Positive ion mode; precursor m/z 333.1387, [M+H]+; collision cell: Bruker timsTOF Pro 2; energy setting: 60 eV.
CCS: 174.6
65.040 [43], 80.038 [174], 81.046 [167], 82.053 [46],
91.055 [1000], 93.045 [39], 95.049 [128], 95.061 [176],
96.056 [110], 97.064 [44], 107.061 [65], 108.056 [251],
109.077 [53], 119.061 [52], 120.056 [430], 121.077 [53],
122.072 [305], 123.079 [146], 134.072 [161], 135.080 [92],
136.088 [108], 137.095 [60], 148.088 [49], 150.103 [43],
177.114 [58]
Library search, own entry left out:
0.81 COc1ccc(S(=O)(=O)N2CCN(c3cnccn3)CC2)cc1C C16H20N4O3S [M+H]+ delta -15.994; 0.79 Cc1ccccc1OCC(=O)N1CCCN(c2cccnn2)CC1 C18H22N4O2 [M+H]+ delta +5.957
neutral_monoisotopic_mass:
332.1307
From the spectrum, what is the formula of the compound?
C16H20N4O2S
Which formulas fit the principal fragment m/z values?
134.072 C7H8N3+; 122.072 C6H8N3+; 120.056 C6H6N3+; 108.056 C5H6N3+; 95.061 C5H7N2+; 91.055 C7H7+; 81.046 C4H5N2+; 80.038 C4H4N2+
Which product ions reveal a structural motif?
91.055 = benzyl/tropylium
In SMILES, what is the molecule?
C1(C)CN(S(=O)(=O)Cc2ccccc2)CCN1c1cnccn1
